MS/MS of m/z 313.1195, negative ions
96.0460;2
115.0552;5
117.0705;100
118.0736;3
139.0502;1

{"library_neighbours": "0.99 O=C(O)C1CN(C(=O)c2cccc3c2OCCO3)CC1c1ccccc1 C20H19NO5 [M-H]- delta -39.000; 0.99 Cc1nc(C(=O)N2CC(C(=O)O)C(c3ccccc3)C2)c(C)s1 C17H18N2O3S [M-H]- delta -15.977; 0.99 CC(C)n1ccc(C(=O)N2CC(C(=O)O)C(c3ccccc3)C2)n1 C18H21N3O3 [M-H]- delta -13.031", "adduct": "[M-H]-", "neutral_mass": "314.1267", "formula": "C17H18N2O4", "fragments": "117.0705 C9H9-, 115.0552 C9H7-", "smiles": "CCc1nc(C(=O)N2CC(C(=O)O)C(c3ccccc3)C2)co1", "instrument": "Bruker timsTOF Pro 2", "collision_energy": "40 eV", "ccs": "183.2"}
